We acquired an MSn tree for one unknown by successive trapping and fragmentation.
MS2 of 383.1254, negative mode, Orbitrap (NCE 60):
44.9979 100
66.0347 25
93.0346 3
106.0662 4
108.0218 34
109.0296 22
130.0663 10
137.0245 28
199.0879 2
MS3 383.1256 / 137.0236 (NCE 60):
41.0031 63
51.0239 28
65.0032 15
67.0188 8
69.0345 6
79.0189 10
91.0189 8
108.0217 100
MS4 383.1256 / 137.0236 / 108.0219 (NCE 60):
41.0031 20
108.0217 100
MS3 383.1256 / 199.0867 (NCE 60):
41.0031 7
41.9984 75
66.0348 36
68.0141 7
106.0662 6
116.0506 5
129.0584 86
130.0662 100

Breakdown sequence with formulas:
C20H19N2O6-, minus C13H14N2O3 gives C7H5O3-, minus CHO gives C6H4O2-
C20H19N2O6-, minus C8H8O5 gives C12H11N2O-
1. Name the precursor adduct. [M+HCOO]-
2. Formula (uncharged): C19H18N2O4
3. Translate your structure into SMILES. O=C(NCC#CCOc1ccc2c(c1)OCO2)Nc1ccccc1C
